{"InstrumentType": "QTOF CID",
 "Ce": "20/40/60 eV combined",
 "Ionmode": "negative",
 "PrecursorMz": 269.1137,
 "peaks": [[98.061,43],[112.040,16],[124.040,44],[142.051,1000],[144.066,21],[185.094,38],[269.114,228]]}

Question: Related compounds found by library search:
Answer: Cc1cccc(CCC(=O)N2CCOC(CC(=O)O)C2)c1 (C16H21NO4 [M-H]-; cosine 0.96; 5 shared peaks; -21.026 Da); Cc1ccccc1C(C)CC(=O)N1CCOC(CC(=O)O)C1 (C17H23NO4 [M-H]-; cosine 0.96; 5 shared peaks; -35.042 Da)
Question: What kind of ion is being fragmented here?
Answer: [M-H]-
Question: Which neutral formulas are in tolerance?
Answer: C12H18N2O5 (-2.2 ppm), C11H24FO2PS (-3.3 ppm), C13H22N2S2 (-5.4 ppm), C16H18N2S (+7.1 ppm), C15H20ClFO (+8.5 ppm); 25 CHNOPSFCl formulas within 10 ppm
Question: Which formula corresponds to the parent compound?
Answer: C12H18N2O5
Question: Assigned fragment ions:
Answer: 142.051 C6H8NO3-; 124.040 C6H6NO2-; 98.061 C5H8NO-
Question: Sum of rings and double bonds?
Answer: 5
Question: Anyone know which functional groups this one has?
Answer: carboxylic acid; amide; lactam; morpholine
Question: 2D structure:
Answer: CN1CC(C(=O)N2CCOC(CC(=O)O)C2)CC1=O
